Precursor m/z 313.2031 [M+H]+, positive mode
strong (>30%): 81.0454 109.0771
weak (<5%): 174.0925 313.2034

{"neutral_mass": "312.1950", "formula": "C18H24N4O", "smiles": "CCn1nccc1CNCC1CC(=O)N(C)C1c1ccccc1", "name": "4-({[(1-ethyl-1H-pyrazol-5-yl)methyl]amino}methyl)-1-methyl-5-phenylpyrrolidin-2-one", "instrument": "Bruker timsTOF Pro 2", "collision_energy": "20/40/60 eV combined", "ccs": "173.1"}
